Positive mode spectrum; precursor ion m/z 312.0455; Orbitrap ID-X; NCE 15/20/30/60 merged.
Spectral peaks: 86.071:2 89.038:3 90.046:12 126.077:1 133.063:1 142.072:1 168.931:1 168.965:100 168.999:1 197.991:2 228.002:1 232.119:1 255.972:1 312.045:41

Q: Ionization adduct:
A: [M+H]+
Q: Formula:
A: C11H14BrN5O
Q: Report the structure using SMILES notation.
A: Cn1nnc(C(O)CNCc2ccc(Br)cc2)n1
